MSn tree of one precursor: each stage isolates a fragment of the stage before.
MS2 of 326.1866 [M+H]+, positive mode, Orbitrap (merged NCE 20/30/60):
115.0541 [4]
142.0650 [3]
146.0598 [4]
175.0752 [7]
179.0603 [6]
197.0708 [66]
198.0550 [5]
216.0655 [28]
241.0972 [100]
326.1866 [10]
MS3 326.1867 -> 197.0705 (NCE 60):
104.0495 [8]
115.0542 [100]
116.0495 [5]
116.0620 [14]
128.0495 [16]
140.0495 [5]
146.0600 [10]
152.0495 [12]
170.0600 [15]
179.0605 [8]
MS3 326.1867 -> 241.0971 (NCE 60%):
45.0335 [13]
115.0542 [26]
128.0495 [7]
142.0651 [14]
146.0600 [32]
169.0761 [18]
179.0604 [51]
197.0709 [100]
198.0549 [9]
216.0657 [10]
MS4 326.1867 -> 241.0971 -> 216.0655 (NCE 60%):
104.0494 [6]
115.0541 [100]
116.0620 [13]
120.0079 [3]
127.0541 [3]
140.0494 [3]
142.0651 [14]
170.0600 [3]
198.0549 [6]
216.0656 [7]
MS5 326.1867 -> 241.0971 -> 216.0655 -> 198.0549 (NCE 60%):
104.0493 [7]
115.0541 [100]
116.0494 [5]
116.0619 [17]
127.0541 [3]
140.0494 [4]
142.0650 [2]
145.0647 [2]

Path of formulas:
C19H24N3O2+ -(C7H15NO)-> C12H9N2O+
C19H24N3O2+ -(C5H11N)-> C14H13N2O2+
Formula: C19H23N3O2. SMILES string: CCN(CCNC(=O)c1ccc(-c2ccccc2)[nH]c1=O)C1CC1.
